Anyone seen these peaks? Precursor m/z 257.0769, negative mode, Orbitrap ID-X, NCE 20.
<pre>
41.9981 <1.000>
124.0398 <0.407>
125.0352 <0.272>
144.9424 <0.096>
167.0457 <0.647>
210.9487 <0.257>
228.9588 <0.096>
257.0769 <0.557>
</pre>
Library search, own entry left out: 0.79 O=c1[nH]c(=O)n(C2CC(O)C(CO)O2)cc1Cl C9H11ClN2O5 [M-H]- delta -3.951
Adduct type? [M-H]-
Which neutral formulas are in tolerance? C9H9F3N6 (+0.4 ppm), C11H12F6 (-0.6 ppm), C13H19ClOS (-1.3 ppm), C9H17F2O4P (+3.6 ppm), C10H14N2O6 (-3.9 ppm); 12 CHNOPSFCl formulas within 5 ppm
What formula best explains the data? C10H14N2O6
Parent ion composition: C10H13N2O6-
Formula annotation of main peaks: 167.0457 C7H7N2O3-, 125.0352 C5H5N2O2-, 124.0398 C6H6NO2-, 41.9981 CNO-
Determine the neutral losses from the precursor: C5H8O4 (an anhydropentose) to 125.0352
npclassifier: Carbohydrates; Nucleosides; Pyrimidine nucleos(t)ides
Structure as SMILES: Cc1cn(C2OC(CO)C(O)C2O)c(=O)[nH]c1=O
What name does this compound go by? 5-Methyluridine
